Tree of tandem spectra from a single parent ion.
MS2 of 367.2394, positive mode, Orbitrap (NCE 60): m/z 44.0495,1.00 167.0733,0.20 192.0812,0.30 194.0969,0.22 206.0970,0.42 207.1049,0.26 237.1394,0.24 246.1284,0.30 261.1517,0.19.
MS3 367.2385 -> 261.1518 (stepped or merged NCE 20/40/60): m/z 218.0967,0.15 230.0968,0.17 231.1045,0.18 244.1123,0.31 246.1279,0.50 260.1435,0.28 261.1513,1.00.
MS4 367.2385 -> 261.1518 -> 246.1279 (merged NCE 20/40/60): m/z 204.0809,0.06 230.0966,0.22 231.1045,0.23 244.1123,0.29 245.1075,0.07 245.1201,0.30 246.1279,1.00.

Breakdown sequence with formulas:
C23H31N2O2+ -(C4H12NO2)-> C19H19N+ -(CH3)-> C18H16N+
{"adduct": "[M+H]+", "formula": "C23H30N2O2", "np_class": "Alkaloids > Tryptophan alkaloids > Ergot alkaloids", "name": "Fumigaclavine C", "smiles": "C=CC(C)(C)c1[nH]c2cccc3c2c1CC1C3C(OC(C)=O)C(C)CN1C", "main_genus": "Aspergillus"}
